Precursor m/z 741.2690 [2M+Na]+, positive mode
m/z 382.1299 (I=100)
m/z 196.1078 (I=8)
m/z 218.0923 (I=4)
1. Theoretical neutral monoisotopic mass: 359.1394
2. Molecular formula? C17H18FN5O3
3. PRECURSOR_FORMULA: C34H36F2N10NaO6+
4. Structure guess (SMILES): Cc1nnc(C2CN(Cc3nc(-c4ccc(F)cc4)no3)CC(C)O2)o1
5. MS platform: Bruker timsTOF Pro 2
6. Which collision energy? 40 eV
7. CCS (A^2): 244.1
